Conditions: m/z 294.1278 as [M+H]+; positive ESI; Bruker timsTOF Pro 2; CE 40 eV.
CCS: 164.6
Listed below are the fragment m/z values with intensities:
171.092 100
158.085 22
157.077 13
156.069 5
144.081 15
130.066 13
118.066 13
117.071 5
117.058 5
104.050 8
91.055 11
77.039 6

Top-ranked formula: C14H19N3O2S
Connectivity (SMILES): c1ccc(-n2ccc(CCNS(=O)(=O)CCC)n2)cc1
